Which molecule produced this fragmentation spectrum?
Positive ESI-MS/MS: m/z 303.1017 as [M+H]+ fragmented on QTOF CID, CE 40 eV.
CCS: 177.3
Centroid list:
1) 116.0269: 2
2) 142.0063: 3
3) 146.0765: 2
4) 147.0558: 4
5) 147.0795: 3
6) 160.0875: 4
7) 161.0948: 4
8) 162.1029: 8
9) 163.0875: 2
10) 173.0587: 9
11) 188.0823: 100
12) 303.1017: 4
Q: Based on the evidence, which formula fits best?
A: C15H15ClN4O
Q: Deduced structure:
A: Cc1nc2cc(NC(=O)c3cc(Cl)cn3C)ccc2n1C
